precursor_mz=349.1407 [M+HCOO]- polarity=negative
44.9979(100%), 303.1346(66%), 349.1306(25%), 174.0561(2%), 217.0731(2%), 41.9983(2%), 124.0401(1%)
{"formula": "C16H20N2O4", "neutral_losses": "CH2O2 (formic acid from the adduct) to 303.1346", "rdbe": "8", "smiles": "Cc1occc1C(=O)NCCCCNC(=O)c1ccoc1C", "instrument": "Orbitrap ID-X", "collision_energy": "NCE 20%"}
